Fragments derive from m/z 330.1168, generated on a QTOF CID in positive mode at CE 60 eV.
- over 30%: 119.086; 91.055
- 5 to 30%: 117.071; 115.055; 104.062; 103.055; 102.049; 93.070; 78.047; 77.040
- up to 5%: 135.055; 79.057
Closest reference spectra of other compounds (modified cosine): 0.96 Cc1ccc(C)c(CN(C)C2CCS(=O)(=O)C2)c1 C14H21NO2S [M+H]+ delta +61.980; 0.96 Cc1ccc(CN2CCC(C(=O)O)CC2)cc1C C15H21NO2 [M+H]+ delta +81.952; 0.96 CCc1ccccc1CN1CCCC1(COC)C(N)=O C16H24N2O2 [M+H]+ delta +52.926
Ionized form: [M+H-H2O]+
Neutral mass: 347.1191
Possible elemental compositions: C15H22FNO5S (-0.5 ppm), C14H20F2N3O3P (-2.7 ppm), C18H21NO4S (+2.8 ppm), C19H14FN5O (+5.3 ppm); 72 CHNOPSFCl formulas within 10 ppm
Based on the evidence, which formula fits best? C18H21NO4S
Can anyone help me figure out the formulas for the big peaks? 119.086 C9H11+; 117.071 C9H9+; 91.055 C7H7+
Identify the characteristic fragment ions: 91.055 = benzyl/tropylium; 77.040 = phenyl
Which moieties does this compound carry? carboxylic acid; sulfonamide; benzene ring
Top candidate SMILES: Cc1cc(C)c(S(=O)(=O)NCc2ccccc2CC(=O)O)c(C)c1
Name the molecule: 2-{2-[(2,4,6-trimethylbenzenesulfonamido)methyl]phenyl}acetic acid
